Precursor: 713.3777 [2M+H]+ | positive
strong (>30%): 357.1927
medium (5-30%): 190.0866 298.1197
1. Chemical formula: C19H24N4O3
2. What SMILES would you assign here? CCN(C)C(=O)c1cccc(C(=O)N2CCC(c3nc(C)no3)CC2)c1
3. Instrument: Bruker timsTOF Pro 2
4. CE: 40 eV
5. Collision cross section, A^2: 262.8
